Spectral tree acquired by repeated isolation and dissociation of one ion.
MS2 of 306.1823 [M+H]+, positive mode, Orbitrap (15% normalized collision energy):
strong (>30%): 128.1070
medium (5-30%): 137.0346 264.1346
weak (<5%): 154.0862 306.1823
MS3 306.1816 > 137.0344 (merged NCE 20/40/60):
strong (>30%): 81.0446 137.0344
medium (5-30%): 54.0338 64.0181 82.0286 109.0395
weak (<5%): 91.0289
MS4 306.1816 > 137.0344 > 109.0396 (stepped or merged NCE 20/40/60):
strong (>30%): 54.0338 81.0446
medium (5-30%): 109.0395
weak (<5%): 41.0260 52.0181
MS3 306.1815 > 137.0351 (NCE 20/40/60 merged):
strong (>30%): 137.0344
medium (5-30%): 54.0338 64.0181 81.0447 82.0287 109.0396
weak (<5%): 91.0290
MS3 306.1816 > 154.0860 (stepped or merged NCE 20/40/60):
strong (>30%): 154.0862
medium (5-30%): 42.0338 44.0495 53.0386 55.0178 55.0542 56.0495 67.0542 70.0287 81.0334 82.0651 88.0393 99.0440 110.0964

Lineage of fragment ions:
C16H24N3O3+ -(C10H19NO)-> C6H5N2O2+ -(CO)-> C5H5N2O+
C16H24N3O3+ -(C8H12N2O)-> C8H12NO2+
Formula: C16H23N3O3
Smiles: N1(C(=O)Nc2cccnc2OC(C)C)CCOCC2(CC2)C1
